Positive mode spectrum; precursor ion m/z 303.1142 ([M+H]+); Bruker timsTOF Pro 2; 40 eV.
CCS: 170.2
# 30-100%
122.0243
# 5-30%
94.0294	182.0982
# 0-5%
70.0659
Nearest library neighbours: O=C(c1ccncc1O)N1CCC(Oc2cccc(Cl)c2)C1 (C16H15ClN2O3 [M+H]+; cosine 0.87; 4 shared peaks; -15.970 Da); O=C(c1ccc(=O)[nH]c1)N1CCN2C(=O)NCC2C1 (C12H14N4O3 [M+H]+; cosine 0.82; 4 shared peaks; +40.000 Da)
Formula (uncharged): C16H15FN2O3
Putative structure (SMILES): O=C(c1cccnc1O)N1CCC(Oc2cccc(F)c2)C1
